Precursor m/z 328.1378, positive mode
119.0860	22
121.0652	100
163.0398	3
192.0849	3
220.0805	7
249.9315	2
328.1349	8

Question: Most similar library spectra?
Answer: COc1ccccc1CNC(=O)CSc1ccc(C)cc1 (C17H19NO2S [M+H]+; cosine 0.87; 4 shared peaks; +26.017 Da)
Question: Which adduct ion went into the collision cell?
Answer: [M+H]+
Question: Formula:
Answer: C19H21NO2S
Question: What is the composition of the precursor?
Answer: C19H22NO2S+
Question: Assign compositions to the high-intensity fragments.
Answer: 220.0805 C12H14NOS+; 121.0652 C8H9O+; 119.0860 C9H11+
Question: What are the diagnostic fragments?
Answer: 121.0652 = methoxybenzyl
Question: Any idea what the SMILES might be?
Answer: CCc1ccc(C2SCC(=O)N2Cc2ccc(OC)cc2)cc1
Question: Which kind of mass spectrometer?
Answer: Orbitrap ID-X
Question: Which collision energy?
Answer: NCE 20
